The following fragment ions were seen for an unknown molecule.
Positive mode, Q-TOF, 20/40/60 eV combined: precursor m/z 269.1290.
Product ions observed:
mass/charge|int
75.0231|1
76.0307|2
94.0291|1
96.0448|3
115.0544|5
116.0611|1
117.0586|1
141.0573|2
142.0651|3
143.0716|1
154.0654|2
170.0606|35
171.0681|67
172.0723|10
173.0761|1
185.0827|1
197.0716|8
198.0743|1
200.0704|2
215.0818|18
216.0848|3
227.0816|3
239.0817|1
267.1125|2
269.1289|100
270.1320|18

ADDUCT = [M+H]+
NEUTRAL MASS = 268.1212
PRECURSOR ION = C16H17N2O2+
FRAGMENTS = 227.0816 C13H11N2O2+, 215.0818 C12H11N2O2+, 197.0716 C12H9N2O+, 171.0681 C11H9NO+, 170.0606 C11H8NO+
FORMULA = C16H16N2O2
GROUPS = amide, benzene ring, pyridine
SMILES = C(NC(=O)c1cccc(Oc2ccncc2)c1)C1CC1
